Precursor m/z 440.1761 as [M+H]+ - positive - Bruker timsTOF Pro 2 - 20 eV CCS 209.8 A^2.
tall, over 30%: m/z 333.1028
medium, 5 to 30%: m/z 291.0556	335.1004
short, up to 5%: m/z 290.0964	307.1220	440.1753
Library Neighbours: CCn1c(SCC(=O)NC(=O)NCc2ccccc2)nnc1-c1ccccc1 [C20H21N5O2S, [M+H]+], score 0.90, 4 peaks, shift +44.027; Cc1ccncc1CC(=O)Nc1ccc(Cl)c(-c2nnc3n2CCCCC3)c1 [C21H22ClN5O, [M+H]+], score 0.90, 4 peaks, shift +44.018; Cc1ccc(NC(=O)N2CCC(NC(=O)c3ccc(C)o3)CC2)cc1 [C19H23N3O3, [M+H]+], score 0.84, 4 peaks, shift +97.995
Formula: C22H25N5O3S
Smiles: COc1ccc(-c2nnc(SCC(=O)NC(=O)NCc3ccccc3)n2C(C)C)cc1
